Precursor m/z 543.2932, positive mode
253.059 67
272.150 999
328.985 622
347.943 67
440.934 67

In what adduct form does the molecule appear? [2M+H]+. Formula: C13H21NO5. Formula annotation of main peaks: 272.150 C13H22NO5+. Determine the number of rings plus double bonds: 4. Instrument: Bruker timsTOF Pro 2. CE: 20 eV. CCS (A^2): 225.0.
